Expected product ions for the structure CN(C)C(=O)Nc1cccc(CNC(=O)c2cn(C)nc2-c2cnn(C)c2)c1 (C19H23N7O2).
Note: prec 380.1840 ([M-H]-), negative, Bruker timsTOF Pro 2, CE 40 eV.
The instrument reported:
106.0408 161
119.0486 641
120.0560 152
134.0722 999
145.0399 200
146.0599 268
161.0831 316
173.0341 216
187.0630 721
218.0932 277
294.0991 209
335.1273 259
